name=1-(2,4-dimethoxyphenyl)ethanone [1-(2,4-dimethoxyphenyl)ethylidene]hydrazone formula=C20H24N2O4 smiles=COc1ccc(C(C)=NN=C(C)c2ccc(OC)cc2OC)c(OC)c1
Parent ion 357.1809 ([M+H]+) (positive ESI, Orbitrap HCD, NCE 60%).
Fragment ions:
# Strong, > 30 %
95.049 [C6H7O+] 122.036 [C7H6O2+] 148.039 163.062 [C9H9NO2+] 178.086 [C10H12NO2+]
# Medium, 5–30 %
77.038 [C6H5+] 79.054 [C6H7+] 92.025 [C6H4O+] 109.064 [C7H9O+] 118.065 [C8H8N+] 121.064 [C8H9O+] 125.059 [C7H9O2+] 135.068 [C8H9NO+] 136.075 [C8H10NO+] 137.059 [C8H9O2+] 150.055
